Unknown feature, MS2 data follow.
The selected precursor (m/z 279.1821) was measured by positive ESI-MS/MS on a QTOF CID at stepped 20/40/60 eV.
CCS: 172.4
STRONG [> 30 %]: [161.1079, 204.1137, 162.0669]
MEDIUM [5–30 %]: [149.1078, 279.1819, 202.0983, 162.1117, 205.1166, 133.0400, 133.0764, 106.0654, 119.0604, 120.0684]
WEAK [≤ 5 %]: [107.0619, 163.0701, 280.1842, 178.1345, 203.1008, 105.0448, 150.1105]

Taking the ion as [M+H]+, the neutral mass is 279.1821 - 1.0073 = 278.1748 Da.
Searched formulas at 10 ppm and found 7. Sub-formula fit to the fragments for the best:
C14H22N4O2 +2.0 ppm, 85%
C11H23FN4O3 -2.1 ppm, 5%
C12H27N2O3P -4.0 ppm, 1%
C13H27ClN2O2 -4.6 ppm, 1%
C9H23ClN8 +5.0 ppm, 42%
C14H22N4O2 is favoured by the fragmentation data (+2.0 ppm; RDBE 6).
Can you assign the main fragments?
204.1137 C11H14N3O+, loss of C3H9NO
202.0983 C11H12N3O+, loss of C3H11NO
162.0669 C8H8N3O+, loss of C6H15NO
161.1079 C10H13N2+, loss of C4H10N2O2
149.1078 C9H13N2+, loss of C5H10N2O2
133.0764 C8H9N2+, loss of C6H14N2O2
133.0400 C7H5N2O+, loss of C7H18N2O
Annotated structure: 3-(2-hydroxypropyl)-1-{[6-(pyrrolidin-1-yl)pyridin-3-yl]methyl}urea (C14H22N4O2), CC(O)CNC(=O)NCc1ccc(N2CCCC2)nc1
